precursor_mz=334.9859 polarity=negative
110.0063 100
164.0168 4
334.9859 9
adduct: [M-H]-
formula: C14H13BrN2OS
fragments: 164.0168 C8H6NOS-; 110.0063 C5H4NS-
rdbe: 9
smiles: c1(Br)ccc(NC(=O)CCSc2ccccn2)cc1
name: N-(4-bromophenyl)-3-(2-pyridinylsulfanyl)propanamide
instrument: Orbitrap ID-X
collision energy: NCE 15
